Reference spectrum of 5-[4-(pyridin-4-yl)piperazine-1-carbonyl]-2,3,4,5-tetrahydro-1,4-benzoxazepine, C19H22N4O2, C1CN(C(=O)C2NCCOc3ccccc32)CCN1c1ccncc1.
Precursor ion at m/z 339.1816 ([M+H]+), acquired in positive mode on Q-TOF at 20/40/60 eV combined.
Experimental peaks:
91.0550:12[C7H7+] 93.0583:15[C6H7N+] 94.0509:5 94.0646:10[C6H8N+] 98.0604:8[C5H8NO+] 103.0568:5[C8H7+] 107.0607:22[C6H7N2+] 119.0504:4[C8H7O+] 120.0425:4 121.0761:27[C7H9N2+] 148.0755:100[C9H10NO+] 162.1038:7[C9H12N3+] 164.1171:7 192.1133:22[C10H14N3O+] 339.1804:83
Ion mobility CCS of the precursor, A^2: 276.4
